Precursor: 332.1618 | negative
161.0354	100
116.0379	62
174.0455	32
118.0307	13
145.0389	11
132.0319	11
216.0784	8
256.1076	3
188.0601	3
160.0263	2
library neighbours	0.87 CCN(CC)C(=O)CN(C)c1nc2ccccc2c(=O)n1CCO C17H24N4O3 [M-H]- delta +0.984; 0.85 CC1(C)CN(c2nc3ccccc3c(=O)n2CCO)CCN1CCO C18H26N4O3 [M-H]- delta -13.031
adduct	[M-H]-
candidate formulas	C17H23N3O4 (+0.7 ppm), C10H20F5N7 (-2.9 ppm), C14H27N3O4S (-9.5 ppm); 32 CHNOPSFCl formulas within 10 ppm
formula	C17H23N3O4
fragments	256.1076 C14H14N3O2-; 216.0784 C11H10N3O2-; 145.0389 C8H5N2O-; 116.0379 C7H4N2-
smiles	C(OC)C1CC(OC)CN1c1nc2ccccc2c(=O)n1CCO
instrument	Bruker timsTOF Pro 2
collision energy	60 eV
ccs	176.1
